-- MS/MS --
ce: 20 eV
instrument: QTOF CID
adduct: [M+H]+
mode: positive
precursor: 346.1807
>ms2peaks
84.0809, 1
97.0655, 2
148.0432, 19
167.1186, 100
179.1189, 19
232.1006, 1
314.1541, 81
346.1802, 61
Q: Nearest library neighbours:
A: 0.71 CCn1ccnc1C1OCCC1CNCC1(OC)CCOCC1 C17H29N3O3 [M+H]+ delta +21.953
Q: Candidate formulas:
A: C23H23NO2 (+1.6 ppm), C15H27N3O4S (+3.5 ppm), C13H30ClFN3O2P (-4.0 ppm), C14H30Cl2FN3O (-4.6 ppm), C12H25F2N3O6 (+6.6 ppm); 46 CHNOPSFCl formulas within 10 ppm
Q: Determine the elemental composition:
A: C15H27N3O4S
Q: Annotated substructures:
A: methoxy, sulfonamide, pyrazole
Q: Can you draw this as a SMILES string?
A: c1(C2OCCCC2CNS(=O)(=O)CC(C)(C)OC)ccnn1C
